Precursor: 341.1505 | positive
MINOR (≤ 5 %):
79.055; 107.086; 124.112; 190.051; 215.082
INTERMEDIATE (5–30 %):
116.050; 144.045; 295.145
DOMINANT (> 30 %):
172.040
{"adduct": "[M+H]+", "neutral_mass": "340.1423", "formula": "C19H20N2O4", "smiles": "C(=O)(O)C1CC2CCCCC2N1C(=O)c1coc(-c2ccccc2)n1", "instrument": "Bruker timsTOF Pro 2", "collision_energy": "40 eV", "ccs": "179.5"}
